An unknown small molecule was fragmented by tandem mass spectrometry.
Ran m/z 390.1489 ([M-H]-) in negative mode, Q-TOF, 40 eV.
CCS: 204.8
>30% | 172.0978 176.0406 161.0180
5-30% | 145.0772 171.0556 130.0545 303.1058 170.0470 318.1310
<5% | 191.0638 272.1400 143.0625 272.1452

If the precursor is [M-H]-, then M = 390.1489 + 1.0073 = 391.1562 Da.
Accurate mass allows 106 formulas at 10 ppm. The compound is C19H25N3O4S (-1.0 ppm, 9 rings plus double bonds).
Top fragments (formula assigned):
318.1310 C16H20N3O2S-, loss of C3H4O2
272.1400 C15H18N3O2-, loss of C4H6O2S
191.0638 C10H11N2S-, loss of C9H13NO4
172.0978 C8H14NO3-, loss of C11H10N2OS
171.0556 C10H7N2O-, loss of C9H17NO3S
170.0470 C7H8NO4-, loss of C12H16N2S
161.0180 C8H5N2S-, loss of C11H19NO4
145.0772 C9H9N2-, loss of C10H15NO4S
130.0545 C8H6N2-, loss of C11H18NO4S
Bond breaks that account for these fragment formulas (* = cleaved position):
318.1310 *N(C(=O)Cn1c(CSC)nc2ccccc21)C1CCOCC1
191.0638 *Cn1c(CSC)nc2ccccc21
172.0978 *N(CCC(=O)O)C1CCOCC1
171.0556 *Cc1nc2ccccc2n1CC(*)=O
Structure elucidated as N(CCC(=O)O)(C(=O)Cn1c(CSC)nc2ccccc21)C1CCOCC1; its formula is C19H25N3O4S.
